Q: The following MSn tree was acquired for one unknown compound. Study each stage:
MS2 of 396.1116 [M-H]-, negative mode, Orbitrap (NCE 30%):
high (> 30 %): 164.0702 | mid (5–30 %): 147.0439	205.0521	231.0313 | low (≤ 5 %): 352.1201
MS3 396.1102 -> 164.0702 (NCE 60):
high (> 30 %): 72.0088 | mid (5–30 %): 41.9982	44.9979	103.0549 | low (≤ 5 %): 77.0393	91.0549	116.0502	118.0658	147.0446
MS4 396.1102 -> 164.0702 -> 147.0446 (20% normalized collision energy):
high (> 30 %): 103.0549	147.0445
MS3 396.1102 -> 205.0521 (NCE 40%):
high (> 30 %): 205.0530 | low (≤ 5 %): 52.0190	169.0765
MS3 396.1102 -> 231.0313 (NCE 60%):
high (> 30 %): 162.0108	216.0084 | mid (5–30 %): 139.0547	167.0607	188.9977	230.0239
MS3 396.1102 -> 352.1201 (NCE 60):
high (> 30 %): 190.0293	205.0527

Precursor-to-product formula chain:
C21H19ClN3O3- -(C9H11NO2)-> C12H8ClN2O-
C21H19ClN3O3- -(CO2)-> C20H19ClN3O-
Give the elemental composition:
C21H20ClN3O3
SMILES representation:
Cc1[nH]nc(-c2ccc(Cl)cc2)c1CC(=O)NC(Cc1ccccc1)C(=O)O
